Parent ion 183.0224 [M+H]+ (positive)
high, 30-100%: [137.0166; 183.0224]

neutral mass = 182.0150
formula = C7H6N2O2S
smiles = O=C([O-])Cc1c[n+]2ccsc2[nH]1
instrument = Orbitrap ID-X
collision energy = 20% (normalized)
